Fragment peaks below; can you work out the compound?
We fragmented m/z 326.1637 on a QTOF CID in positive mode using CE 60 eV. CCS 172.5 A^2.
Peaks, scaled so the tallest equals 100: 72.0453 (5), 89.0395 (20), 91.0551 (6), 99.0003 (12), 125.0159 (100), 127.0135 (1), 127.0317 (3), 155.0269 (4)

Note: [M+H]+ assumed; M = 326.1637 - 1.0073 = 325.1564 Da.
Elemental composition C16H24ClN3O2 (+2.2 ppm, RDBE 6), picked from 31 formulas within 10 ppm.
Here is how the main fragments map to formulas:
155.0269 C8H8ClO+, loss of C8H17N3O
127.0317 C7H8Cl+, loss of C9H17N3O2
125.0159 C7H6Cl+, loss of C9H19N3O2; chlorobenzyl
99.0003 C5H4Cl+, loss of C11H21N3O2
91.0551 C7H7+, loss of C9H18ClN3O2; benzyl/tropylium
89.0395 C7H5+, loss of C9H20ClN3O2
72.0453 C3H6NO+, loss of C13H19ClN2O
Fragment-to-structure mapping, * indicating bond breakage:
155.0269 *Cc1c(Cl)cccc1OC
127.0317 *Cc1c(*)cccc1Cl
125.0159 *Cc1c(*)cccc1Cl
72.0453 *C(=O)N(C)C
Final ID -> N1(C(=O)N(C)C)CCC(NCc2c(Cl)cccc2OC)CC1 | C16H24ClN3O2
